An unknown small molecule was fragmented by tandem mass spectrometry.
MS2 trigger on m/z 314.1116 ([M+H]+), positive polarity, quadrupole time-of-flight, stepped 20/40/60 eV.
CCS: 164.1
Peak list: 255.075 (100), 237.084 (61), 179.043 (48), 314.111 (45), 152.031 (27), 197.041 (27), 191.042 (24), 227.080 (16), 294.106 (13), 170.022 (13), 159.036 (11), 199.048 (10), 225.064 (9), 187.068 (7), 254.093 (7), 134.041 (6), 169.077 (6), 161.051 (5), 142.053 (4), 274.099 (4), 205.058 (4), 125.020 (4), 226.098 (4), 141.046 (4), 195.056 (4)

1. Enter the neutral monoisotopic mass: 313.1038
2. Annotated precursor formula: C14H15F3N3O2+
3. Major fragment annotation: 294.106 C14H14F2N3O2+; 255.075 C12H10F3N2O+; 227.080 C11H10F3N2+; 199.048 C9H6F3N2+; 191.042 C10H5F2N2+; 170.022 C8H3F3N+; 159.036 C9H4FN2+; 152.031 C8H4F2N+
4. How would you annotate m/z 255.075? C12H10F3N2O+
5. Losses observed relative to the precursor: FH (hydrogen fluoride) to 294.106
6. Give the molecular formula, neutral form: C14H14F3N3O2
7. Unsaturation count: 8
8. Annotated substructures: amide, aniline nitrogen, nitrile, benzene ring, morpholine, trifluoromethyl
9. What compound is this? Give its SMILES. CNC(=O)C1CN(c2cc(C#N)ccc2C(F)(F)F)CCO1
10. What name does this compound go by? 4-[5-cyano-2-(trifluoromethyl)phenyl]-N-methylmorpholine-2-carboxamide
